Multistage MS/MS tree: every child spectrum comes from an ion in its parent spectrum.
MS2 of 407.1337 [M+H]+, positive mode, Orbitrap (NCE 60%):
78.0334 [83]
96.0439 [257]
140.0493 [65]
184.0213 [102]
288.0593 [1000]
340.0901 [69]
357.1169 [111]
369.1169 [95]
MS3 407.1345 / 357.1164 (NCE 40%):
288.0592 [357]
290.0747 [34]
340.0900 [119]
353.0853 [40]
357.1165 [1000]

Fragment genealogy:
C22H20FN4OS+, minus CH3FO gives C21H17N4S+
1. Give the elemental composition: C22H19FN4OS
2. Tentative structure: OCC1(F)CCN(c2nc(-c3ccccn3)nc3scc(-c4ccccc4)c23)C1
